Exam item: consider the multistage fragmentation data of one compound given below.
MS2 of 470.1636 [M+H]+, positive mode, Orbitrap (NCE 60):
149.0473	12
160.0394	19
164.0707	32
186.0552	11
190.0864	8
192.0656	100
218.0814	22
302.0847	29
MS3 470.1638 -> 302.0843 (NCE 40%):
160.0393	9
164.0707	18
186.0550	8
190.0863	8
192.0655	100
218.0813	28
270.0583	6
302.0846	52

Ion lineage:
C25H28NO6S+ -(C9H12O3)-> C16H16NO3S+
FORMULA	C25H27NO6S
CLASS	Organoheterocyclic compounds > Quinolines and derivatives > Phenylquinolines
SMILES	COC(=O)C1=C(C)NC2=C(C(=O)CC(c3cccs3)C2)C1c1ccc(OC)c(OC)c1OC
